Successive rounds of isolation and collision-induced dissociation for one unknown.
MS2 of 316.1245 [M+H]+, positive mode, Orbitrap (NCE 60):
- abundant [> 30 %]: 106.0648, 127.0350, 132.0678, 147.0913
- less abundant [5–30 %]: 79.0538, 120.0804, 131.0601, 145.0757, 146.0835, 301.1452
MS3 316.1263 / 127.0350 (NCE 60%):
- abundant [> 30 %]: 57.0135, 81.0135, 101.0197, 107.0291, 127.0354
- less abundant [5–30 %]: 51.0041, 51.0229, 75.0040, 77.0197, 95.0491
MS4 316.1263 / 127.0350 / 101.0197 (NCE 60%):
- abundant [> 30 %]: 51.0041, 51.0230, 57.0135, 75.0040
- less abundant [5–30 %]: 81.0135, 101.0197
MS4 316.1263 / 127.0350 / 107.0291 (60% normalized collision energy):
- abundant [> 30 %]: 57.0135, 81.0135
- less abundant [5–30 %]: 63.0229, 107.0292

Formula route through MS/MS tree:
C17H16F2N3O+, minus C10H11N3O gives C7H5F2+, minus C2H2 gives C5H3F2+
C17H16F2N3O+, minus C10H11N3O gives C7H5F2+, minus FH gives C7H4F+
Formula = C17H15F2N3O
Smiles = Cn1cc(NC(=O)NCc2c(F)cccc2F)c2ccccc21
